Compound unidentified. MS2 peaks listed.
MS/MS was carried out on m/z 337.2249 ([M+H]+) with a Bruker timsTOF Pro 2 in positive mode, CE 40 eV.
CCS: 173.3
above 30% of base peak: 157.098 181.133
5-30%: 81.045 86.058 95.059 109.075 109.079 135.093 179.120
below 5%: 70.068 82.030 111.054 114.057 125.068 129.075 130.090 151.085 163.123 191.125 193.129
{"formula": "C17H28N4O3", "smiles": "CCn1nccc1C1OCCCC1CN1CC(NC(=O)COC)C1"}
